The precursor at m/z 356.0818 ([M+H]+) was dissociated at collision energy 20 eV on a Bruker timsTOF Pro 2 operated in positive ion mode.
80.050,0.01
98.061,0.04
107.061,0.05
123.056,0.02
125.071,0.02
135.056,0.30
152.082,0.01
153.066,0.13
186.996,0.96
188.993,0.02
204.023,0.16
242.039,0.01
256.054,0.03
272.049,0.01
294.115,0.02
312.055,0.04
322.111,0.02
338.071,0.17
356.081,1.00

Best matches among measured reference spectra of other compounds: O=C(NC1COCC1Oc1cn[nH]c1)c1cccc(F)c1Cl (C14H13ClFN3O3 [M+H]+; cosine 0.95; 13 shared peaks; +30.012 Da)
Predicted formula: C15H15ClFN3O4
functional_groups: amide, methoxy, benzene ring, pyrazole, aryl fluoride, aryl chloride
Predicted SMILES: COc1cc(Cl)c(F)c(C(=O)NC2COCC2Oc2cn[nH]c2)c1
